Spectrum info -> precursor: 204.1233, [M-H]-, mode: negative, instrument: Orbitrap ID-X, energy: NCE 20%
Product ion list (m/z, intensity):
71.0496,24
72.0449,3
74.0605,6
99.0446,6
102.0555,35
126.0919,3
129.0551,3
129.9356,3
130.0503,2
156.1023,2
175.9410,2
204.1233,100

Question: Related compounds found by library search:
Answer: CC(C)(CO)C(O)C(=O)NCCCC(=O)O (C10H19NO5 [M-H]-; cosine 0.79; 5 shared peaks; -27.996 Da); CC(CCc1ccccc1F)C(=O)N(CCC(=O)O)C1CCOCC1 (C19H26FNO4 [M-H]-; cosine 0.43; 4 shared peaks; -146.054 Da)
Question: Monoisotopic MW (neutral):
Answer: 205.1314
Question: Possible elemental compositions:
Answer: C10H20FNS (+2.6 ppm), C9H19NO4 (-4.1 ppm)
Question: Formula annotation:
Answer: C9H19NO4
Question: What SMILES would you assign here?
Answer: CC(C)(CO)C(O)C(=O)NCCCO
